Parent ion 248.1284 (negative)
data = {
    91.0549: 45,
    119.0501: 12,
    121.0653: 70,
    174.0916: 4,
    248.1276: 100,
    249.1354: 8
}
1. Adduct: [M-H]-
2. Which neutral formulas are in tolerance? C12H21F2NS (-2.4 ppm), C7H16FN7O2 (+2.9 ppm), C14H19NO3 (-3.3 ppm), C11H20FNO4 (-7.9 ppm); 10 CHNOPSFCl formulas within 10 ppm
3. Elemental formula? C14H19NO3
4. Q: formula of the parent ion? C14H18NO3-
5. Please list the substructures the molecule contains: carboxylic acid, tertiary amine, benzene ring, morpholine
6. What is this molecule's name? 3-[2-(2-methylphenyl)morpholin-4-yl]propanoic acid
7. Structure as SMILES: Cc1ccccc1C1CN(CCC(=O)O)CCO1
8. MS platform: Bruker timsTOF Pro 2
9. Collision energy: 20/40 eV combined
10. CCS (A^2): 164.8
